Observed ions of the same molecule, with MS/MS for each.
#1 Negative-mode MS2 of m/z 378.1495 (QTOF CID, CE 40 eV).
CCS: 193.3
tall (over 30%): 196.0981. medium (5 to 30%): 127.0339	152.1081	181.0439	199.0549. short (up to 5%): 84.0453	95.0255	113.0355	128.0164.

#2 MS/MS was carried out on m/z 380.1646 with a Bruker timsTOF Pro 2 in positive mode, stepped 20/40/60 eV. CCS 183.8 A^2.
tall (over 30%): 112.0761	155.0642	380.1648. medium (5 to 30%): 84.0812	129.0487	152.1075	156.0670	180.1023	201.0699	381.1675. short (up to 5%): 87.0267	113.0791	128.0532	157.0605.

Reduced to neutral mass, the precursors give 379.1568 from 378.1495 as [M-H]-; 379.1573 from 380.1646 as [M+H]+.
Formula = C18H25N3O4S
Fragments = from the [M-H]- precursor, 199.0549 C8H11N2O2S-; 196.0981 C10H14NO3-; 181.0439 C8H9N2OS-; 152.1081 C9H14NO-; 127.0339 C5H7N2S-
Smiles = Cc1nc(NC(=O)C(C)OC(=O)C2CCN(C(=O)C3CC3)CC2)sc1C
